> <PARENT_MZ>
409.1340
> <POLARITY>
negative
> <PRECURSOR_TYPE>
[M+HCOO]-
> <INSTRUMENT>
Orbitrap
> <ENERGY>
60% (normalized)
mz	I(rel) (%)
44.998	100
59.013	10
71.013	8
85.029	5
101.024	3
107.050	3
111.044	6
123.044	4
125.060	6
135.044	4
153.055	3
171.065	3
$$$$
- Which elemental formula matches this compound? C15H24O10
- Parent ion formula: C16H25O12-
- Assigned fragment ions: 135.044 C8H7O2-, 125.060 C7H9O2-, 123.044 C7H7O2-, 111.044 C6H7O2-, 85.029 C4H5O2-, 71.013 C3H3O2-, 59.013 C2H3O2-, 44.998 CHO2-
- Class-specific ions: 59.013 = acetate or sugar cross-ring ion
- Compound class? Organic oxygen compounds > Organooxygen compounds
- SMILES: OCC1OC(OC2OCCC3C(O)C4OC4(CO)C23)C(O)C(O)C1O
- Compound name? Dihydrocatalpol
